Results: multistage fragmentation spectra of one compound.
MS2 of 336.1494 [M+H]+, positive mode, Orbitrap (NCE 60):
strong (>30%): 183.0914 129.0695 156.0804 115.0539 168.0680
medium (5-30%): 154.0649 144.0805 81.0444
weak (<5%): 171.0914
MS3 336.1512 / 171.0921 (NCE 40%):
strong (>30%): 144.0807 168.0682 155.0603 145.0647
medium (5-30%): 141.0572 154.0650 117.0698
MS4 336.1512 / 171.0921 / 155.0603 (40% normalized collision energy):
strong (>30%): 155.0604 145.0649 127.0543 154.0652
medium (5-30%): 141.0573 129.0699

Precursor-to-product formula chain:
C20H19FN3O+, minus C9H8FNO gives C11H11N2+, minus CH4 gives C10H7N2+
- Based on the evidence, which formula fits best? C20H18FN3O
- Which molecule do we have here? 2-(2-FLUOROPHENYL)-1-{4-PHENYL-1H,4H,5H,6H,7H-IMIDAZO[4,5-C]PYRIDIN-5-YL}ETHAN-1-ONE
- Annotated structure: O=C(Cc1ccccc1F)N1CCc2[nH]cnc2C1c1ccccc1
